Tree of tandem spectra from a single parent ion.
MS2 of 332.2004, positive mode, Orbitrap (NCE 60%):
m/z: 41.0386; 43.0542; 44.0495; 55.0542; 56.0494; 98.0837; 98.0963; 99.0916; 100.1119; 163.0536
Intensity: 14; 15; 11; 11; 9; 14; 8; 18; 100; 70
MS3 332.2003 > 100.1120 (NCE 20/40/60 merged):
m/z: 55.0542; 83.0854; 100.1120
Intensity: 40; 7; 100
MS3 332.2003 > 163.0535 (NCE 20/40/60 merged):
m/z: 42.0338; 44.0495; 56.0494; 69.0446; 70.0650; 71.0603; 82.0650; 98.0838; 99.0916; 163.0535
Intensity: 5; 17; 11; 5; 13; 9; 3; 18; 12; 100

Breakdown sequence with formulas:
C15H30N3O3S+ -(C9H16N2O3S)-> C6H14N+
C15H30N3O3S+ -(C10H19NO)-> C5H11N2O2S+
{"adduct": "[M+H]+", "formula": "C15H29N3O3S", "smiles": "CC(C)C(=O)N1CCCN(S(=O)(=O)N2CCCCC2C)CC1"}
